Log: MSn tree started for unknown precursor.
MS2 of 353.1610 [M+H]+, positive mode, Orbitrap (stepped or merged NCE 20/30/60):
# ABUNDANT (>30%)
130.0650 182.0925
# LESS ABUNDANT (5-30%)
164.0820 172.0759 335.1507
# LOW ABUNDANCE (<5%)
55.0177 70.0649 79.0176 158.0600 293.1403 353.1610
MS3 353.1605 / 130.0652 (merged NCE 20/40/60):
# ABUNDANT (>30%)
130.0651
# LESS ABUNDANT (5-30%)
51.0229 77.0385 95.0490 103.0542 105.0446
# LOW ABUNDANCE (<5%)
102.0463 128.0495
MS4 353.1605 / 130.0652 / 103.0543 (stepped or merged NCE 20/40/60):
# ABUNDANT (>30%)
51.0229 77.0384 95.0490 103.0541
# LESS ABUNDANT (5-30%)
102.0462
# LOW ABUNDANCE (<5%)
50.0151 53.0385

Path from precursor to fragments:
C19H21N4O3+, minus C10H13N3O3 gives C9H8N+, minus CHN gives C8H7+
{"formula": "C19H20N4O3", "smiles": "CC1Cn2nc(C(=O)O)cc2CN1C(=O)CCc1c[nH]c2ccccc12"}
